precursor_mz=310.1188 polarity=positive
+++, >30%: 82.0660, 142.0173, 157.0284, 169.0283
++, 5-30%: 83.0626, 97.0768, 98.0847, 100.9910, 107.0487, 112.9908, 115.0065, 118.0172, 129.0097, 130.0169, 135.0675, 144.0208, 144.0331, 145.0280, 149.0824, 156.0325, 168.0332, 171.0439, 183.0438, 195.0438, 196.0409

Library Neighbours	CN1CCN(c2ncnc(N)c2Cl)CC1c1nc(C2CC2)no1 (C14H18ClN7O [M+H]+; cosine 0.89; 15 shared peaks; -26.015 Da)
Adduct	[M+H]+
Candidate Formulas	C12H16ClN7O (+3.4 ppm), C11H16N7O2P (+3.9 ppm), C17H15F4N (-8.2 ppm), C13H21ClFNO4 (-9.0 ppm), C14H25Cl2NS (+9.9 ppm); 41 CHNOPSFCl formulas within 10 ppm
Formula	C12H16ClN7O
Groups	tertiary amine, piperazine, pyrimidine, aryl chloride
Smiles	N1(C)CCN(c2ncnc(N)c2Cl)CC1c1nc(C)no1
Instrument	Bruker timsTOF Pro 2
Collision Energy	60 eV
Ccs	164.6
